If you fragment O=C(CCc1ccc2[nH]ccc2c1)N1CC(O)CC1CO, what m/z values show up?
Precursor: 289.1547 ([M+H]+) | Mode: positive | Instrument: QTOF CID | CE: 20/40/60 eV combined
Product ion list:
mz,intensity
77.0387,2
82.0648,6
100.0760,27
103.0547,6
118.0865,68
130.0655,100
144.0807,3
172.0763,7
271.1434,3
289.1552,31
